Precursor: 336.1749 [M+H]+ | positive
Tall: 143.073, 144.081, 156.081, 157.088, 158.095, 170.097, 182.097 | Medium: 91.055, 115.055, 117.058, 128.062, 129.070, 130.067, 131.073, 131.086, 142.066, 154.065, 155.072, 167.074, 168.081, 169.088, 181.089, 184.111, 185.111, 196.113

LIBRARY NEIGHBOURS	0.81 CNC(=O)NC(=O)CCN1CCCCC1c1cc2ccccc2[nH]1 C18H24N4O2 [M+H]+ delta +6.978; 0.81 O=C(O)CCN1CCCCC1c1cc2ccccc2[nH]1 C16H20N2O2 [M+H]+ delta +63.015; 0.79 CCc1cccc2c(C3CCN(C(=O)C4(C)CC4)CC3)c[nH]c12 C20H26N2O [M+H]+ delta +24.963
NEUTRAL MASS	335.1667
CANDIDATE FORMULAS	C10H25N9S2 (+0.6 ppm), C17H25N3O2S (+2.6 ppm), C22H22FNO (-2.7 ppm), C9H21F4N7O2 (-5.0 ppm), C14H21N7O3 (-8.8 ppm); 37 CHNOPSFCl formulas within 10 ppm
FORMULA	C17H25N3O2S
FRAGMENTS	156.081 C11H10N+, 144.081 C10H10N+, 143.073 C10H9N+
SMILES	Cc1cccc2[nH]cc(CCNS(=O)(=O)N(C)C(C)C3CC3)c12
NAME	(1-cyclopropylethyl)(methyl){[2-(4-methyl-1H-indol-3-yl)ethyl]sulfamoyl}amine
INSTRUMENT	Bruker timsTOF Pro 2
COLLISION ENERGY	60 eV
CCS	174.2
